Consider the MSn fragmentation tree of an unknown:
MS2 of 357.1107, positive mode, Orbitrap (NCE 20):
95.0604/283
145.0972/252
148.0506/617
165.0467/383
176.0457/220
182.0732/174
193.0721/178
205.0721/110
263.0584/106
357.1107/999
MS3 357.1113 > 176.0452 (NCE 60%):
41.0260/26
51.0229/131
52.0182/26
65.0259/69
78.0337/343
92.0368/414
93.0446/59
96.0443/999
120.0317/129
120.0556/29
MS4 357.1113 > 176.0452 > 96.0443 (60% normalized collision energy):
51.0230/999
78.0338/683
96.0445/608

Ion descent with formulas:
C18H18ClN4O2+ -(C10H12ClN)-> C8H6N3O2+ -(C3N2O)-> C5H6NO+
Which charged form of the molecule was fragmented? [M+H]+. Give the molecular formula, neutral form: C18H17ClN4O2. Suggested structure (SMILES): O=C(Cn1nc2ccccn2c1=O)N1CCCC1c1ccccc1Cl.
